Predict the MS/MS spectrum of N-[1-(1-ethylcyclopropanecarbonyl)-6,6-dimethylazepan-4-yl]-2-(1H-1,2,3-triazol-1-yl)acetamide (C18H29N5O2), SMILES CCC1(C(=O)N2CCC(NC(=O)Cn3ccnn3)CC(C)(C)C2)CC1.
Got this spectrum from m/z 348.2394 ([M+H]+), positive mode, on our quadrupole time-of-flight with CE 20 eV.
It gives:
69.071 5 C5H9+
97.065 82 C6H9O+
124.112 3 C8H14N+
126.128 4 C8H16N+
222.186 18 C14H24NO+
252.182 5 C12H22N5O+
320.234 5
348.240 100 C18H30N5O2+
CCS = 180.1
